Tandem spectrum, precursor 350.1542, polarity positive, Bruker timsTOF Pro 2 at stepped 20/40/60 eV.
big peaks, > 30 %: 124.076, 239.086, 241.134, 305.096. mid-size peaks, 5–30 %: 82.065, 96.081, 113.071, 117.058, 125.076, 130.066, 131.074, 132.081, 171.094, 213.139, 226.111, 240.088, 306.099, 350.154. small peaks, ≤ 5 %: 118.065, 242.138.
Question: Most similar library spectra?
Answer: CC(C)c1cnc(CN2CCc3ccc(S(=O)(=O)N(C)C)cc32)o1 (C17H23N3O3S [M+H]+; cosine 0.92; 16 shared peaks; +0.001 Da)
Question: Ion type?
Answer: [M+H]+
Question: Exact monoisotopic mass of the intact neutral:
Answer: 349.1460
Question: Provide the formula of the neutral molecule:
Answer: C17H23N3O3S
Question: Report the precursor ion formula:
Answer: C17H24N3O3S+
Question: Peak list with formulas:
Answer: 305.096 C15H17N2O3S+, 241.134 C15H17N2O+, 239.086 C11H15N2O2S+, 131.074 C9H9N+, 124.076 C7H10NO+
Question: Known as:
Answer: N-ethyl-1-{[5-(propan-2-yl)-1,3-oxazol-2-yl]methyl}-2,3-dihydro-1H-indole-6-sulfonamide
Question: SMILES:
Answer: CCNS(=O)(=O)c1ccc2c(c1)N(Cc1ncc(C(C)C)o1)CC2
